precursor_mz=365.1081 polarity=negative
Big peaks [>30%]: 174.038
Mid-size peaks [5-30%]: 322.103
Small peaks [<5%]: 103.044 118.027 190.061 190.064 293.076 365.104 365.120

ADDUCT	[M-H]-
NEUTRAL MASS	366.1150
CANDIDATE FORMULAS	C11H20ClFN8OS (+0.1 ppm), C19H18N4O2S (+0.9 ppm), C12H15FN10OS (+5.1 ppm), C11H14F4N8O2 (-6.0 ppm); 123 CHNOPSFCl formulas within 10 ppm
FORMULA	C19H18N4O2S
PRECURSOR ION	C19H17N4O2S-
FRAGMENTS	322.103 C18H16N3OS-, 293.076 C17H13N2OS-, 174.038 C10H8NS-
GROUPS	amide, urea, benzene ring, pyridine, thiophene
SMILES	Cc1nc(-c2cccs2)ccc1C(=O)Nc1ccc(CNC(N)=O)cc1
INSTRUMENT	Bruker timsTOF Pro 2
COLLISION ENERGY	40 eV
CCS	199.9
